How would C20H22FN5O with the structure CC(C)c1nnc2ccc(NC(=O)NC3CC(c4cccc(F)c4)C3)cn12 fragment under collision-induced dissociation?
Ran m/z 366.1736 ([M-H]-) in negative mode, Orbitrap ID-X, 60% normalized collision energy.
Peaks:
106.0661 = 0.07, 147.0929 = 0.03, 160.0756 = 0.03, 173.0836 = 0.03, 175.0992 = 1.00
